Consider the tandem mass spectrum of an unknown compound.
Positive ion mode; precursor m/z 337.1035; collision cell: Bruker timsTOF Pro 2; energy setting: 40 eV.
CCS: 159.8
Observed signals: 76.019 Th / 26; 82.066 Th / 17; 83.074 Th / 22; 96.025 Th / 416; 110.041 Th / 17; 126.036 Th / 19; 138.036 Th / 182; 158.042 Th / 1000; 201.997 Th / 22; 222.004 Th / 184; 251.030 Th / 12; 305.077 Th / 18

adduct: [M+H]+
formula: C13H18F2N2O4S
smiles: COC1CCCN(S(=O)(=O)c2cccnc2OCC(F)F)C1
name: 2-(2,2-difluoroethoxy)-3-[(3-methoxypiperidin-1-yl)sulfonyl]pyridine
